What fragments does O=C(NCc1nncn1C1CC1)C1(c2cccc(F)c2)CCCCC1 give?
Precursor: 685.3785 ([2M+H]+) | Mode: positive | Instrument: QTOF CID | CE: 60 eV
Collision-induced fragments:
81.071	3	C6H9+
109.045	13	C7H6F+
110.071	6	C5H8N3+
122.072	7	C6H8N3+
139.098	100	C6H11N4+
177.108	40	C12H14F+
